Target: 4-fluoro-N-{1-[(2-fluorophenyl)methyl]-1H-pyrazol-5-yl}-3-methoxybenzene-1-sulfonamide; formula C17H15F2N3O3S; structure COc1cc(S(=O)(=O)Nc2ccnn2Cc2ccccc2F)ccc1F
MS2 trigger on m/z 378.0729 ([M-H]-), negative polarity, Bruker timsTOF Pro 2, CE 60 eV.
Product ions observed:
**abundant [above 30% of base peak]** 110.0171 / 125.0409
**less abundant [5-30%]** 89.0028 / 168.0565 / 177.0463 / 188.0625 / 189.0016 / 213.9845
